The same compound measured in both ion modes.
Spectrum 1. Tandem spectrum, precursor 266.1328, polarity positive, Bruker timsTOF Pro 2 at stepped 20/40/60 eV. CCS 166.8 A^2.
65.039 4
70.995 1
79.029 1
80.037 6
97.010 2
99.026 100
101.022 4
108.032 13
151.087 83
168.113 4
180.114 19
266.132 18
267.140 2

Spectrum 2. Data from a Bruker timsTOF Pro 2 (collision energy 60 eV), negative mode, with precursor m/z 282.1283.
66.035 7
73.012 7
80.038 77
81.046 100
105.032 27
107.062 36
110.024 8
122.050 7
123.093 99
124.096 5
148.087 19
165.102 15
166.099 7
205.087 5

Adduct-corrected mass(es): 283.1361 from 266.1328 as [M+H-H2O]+, 283.1356 from 282.1283 as [M-H]-.
What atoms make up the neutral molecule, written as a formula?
C13H21N3O2S
Write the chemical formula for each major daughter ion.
from the [M+H-H2O]+ precursor, 180.114 C9H14N3O+; 151.087 C8H11N2O+; 108.032 C5H4N2O+; 99.026 C5H7S+; 80.037 C4H4N2+
Elucidated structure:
c1(C(=O)NCC2(O)CCSC2)cc(CC(C)C)n[nH]1
